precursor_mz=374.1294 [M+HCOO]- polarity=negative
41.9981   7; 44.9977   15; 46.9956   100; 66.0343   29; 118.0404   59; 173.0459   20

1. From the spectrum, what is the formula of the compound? C16H19N5OS
2. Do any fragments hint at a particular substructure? 41.9981 = cyanate
3. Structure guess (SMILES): CSCCC(C(=O)NCc1nnc2ccccn12)n1cccc1
4. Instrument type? Orbitrap ID-X
5. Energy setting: NCE 60%
